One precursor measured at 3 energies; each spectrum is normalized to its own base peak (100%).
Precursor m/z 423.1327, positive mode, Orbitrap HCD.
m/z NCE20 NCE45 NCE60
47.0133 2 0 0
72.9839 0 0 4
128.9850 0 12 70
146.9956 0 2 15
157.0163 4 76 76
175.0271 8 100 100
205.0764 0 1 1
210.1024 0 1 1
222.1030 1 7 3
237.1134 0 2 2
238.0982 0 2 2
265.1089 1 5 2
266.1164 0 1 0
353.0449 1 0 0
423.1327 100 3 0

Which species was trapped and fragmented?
[M+H]+
Assigned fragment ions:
157.0163 C6H6ClN2O+, 128.9850 C4H2ClN2O+
Assigned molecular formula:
C21H19ClN6O2
Give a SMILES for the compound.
c12nc3cc(-c4ccccc4)[nH]n3c(=O)c1CCN(C(=O)c1nn(CC)cc1Cl)C2
